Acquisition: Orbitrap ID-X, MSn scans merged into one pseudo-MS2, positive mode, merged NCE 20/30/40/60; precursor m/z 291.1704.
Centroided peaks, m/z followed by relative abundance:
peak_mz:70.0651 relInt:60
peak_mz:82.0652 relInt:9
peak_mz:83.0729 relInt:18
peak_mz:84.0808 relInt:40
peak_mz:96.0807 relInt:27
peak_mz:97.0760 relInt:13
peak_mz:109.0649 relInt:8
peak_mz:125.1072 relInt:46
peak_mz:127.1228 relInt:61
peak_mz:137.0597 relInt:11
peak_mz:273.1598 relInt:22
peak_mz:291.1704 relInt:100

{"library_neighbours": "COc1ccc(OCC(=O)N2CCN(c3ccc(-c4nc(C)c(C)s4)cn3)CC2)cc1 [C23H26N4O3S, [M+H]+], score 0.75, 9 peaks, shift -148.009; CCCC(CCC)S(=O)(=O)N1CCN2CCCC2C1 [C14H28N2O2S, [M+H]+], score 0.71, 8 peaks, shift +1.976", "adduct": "[M+H]+", "candidate_formulas": "C16H22N2O3 (+0.3 ppm), C14H24F2N2S (+1.0 ppm), C11H23ClN6O (+3.2 ppm); 7 CHNOPSFCl formulas within 5 ppm", "formula": "C16H22N2O3", "fragments": "273.1598 C16H21N2O2+; 127.1228 C7H15N2+; 125.1072 C7H13N2+; 97.0760 C5H9N2+; 96.0807 C6H10N+; 84.0808 C5H10N+; 83.0729 C5H9N+; 70.0651 C4H8N+", "neutral_losses": "H2O (water) to 273.1598", "diagnostic_ions": "70.0651 = pyrrolinium (proline/pyrrolidine immonium)", "rdbe": "7", "groups": "amide; methoxy; tertiary amine; benzene ring; piperazine; pyrrolidine", "smiles": "COc1ccc(OCC(=O)N2CCN3CCCC3C2)cc1"}
